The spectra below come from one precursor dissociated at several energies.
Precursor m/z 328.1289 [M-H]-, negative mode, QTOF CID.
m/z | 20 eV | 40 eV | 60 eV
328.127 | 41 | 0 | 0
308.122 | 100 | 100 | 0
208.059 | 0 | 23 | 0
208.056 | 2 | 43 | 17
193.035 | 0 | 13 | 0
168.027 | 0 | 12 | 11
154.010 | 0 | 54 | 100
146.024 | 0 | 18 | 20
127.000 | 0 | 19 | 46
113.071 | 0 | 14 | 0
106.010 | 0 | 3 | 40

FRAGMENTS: 308.122 C15H16F2N3O2-, 193.035 C10H5F2NO-, 113.071 C5H9N2O-, 106.010 C6HFN-
FORMULA: C15H18F3N3O2
SMILES: CN(C)C(=O)N1CCC(C(=O)Nc2cc(F)c(F)cc2F)CC1
